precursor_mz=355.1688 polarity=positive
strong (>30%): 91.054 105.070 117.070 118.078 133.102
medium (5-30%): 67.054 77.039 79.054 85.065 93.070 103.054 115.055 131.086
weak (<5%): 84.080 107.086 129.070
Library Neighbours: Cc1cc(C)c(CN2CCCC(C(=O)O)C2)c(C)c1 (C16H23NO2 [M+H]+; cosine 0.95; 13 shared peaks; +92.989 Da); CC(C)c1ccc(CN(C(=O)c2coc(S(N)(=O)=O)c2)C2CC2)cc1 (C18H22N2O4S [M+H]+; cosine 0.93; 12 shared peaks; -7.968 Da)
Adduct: [M+H]+
Formula: C17H26N2O4S
Diagnostic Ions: 77.039 = phenyl
Groups: amide, sulfonamide, benzene ring
Smiles: Cc1cc(C)c(C)c(S(=O)(=O)NCC(=O)NCC2CCCO2)c1C
Name: N-[(oxolan-2-yl)methyl]-2-(2,3,5,6-tetramethylbenzenesulfonamido)acetamide
Instrument: Bruker timsTOF Pro 2
Collision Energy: 60 eV
Ccs: 185.7
